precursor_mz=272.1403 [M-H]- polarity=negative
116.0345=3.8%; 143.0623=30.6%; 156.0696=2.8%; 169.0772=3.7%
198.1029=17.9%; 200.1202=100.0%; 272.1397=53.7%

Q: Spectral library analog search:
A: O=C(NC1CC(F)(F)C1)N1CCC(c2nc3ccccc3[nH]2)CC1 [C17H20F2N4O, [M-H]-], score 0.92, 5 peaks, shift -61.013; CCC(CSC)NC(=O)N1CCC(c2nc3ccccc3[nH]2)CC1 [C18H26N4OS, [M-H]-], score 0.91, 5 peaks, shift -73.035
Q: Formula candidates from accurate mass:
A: C15H19N3O2 (-0.6 ppm), C12H23ClF3N (+1.7 ppm), C10H20ClN7 (+2.6 ppm), C8H19N9S (-3.1 ppm), C10H22F3N3S (-3.9 ppm); 15 CHNOPSFCl formulas within 10 ppm
Q: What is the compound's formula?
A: C15H19N3O2
Q: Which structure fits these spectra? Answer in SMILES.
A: O=C(O)CCN1CCC(c2c[nH]c3ncccc23)CC1
Q: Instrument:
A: Bruker timsTOF Pro 2
Q: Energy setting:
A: 20/40/60 eV combined
Q: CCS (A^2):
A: 169.5
